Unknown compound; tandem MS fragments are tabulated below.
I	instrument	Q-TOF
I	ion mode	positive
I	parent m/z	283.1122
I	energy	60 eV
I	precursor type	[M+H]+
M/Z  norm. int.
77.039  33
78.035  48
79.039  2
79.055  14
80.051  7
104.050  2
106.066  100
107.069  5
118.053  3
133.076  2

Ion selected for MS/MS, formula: C13H19N2O3S+. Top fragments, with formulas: 106.066 C7H8N+, 80.051 C5H6N+, 78.035 C5H4N+, 77.039 C6H5+. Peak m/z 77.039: C6H5+. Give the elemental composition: C13H18N2O3S. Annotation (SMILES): c1ccnc(C(=O)NC2CCCS(=O)(=O)C2)c1CC.
